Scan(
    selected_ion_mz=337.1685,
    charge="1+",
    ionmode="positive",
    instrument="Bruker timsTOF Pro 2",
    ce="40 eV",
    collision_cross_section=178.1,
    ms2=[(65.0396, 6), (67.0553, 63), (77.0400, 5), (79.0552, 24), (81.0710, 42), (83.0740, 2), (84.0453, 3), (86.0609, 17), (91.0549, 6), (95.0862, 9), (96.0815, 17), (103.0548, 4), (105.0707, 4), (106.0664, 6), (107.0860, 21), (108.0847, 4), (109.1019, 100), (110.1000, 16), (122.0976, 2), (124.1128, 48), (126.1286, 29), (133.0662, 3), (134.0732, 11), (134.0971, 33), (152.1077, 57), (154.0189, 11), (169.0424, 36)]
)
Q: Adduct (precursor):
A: [M+H]+
Q: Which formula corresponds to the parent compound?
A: C18H25ClN2O2
Q: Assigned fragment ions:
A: 152.1077 C9H14NO+; 109.1019 C8H13+; 67.0553 C5H7+
Q: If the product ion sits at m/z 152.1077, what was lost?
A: C9H12ClNO
Q: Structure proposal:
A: C1CCC2(CCC2)CN1C(=O)NCCc1ccc(Cl)c(OC)c1
